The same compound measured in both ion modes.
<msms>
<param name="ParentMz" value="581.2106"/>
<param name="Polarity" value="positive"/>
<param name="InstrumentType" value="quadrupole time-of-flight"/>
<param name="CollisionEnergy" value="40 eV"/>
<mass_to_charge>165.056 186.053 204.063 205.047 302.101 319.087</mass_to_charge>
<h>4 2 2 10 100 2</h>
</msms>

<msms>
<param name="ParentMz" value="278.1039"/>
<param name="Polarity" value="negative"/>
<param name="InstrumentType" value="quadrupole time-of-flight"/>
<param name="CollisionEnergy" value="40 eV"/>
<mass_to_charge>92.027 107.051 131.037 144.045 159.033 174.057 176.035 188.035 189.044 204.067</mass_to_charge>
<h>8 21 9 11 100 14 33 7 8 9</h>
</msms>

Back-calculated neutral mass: 279.1107 from 581.2106 as [2M+Na]+, 279.1112 from 278.1039 as [M-H]-.
Q: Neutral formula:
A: C14H17NO5
Q: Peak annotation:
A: from the [M-H]- precursor, 176.035 C9H6NO3-, 174.057 C10H8NO2-, 159.033 C9H5NO2-, 144.045 C9H6NO-, 107.051 C7H7O-
Q: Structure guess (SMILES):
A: COc1ccc(C(=O)NC2(C(=O)O)CCC2)c(OC)c1
